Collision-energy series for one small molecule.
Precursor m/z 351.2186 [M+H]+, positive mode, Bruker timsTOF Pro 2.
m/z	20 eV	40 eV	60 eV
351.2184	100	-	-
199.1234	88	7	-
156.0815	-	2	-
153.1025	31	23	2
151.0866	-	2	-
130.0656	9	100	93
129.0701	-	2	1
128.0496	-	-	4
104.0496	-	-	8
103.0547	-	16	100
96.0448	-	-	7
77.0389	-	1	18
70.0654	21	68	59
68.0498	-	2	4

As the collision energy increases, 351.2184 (C21H27N4O+) gives way to 103.0547 (C8H7+) as the dominant ion.
Q: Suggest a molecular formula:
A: C21H26N4O
Q: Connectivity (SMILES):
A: CC(c1ccc(C#N)cc1)N1CCC(Oc2ccnc(CN(C)C)c2)C1
